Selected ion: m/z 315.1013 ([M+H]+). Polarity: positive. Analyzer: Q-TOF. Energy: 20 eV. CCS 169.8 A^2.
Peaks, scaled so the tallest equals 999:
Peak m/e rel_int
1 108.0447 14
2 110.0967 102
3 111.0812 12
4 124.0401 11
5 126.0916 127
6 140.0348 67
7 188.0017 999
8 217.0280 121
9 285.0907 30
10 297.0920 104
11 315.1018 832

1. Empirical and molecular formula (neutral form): C13H18N2O5S
2. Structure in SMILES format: Cn1cc(S(=O)(=O)N2CCC3(CCOC3)C2)cc1C(=O)O
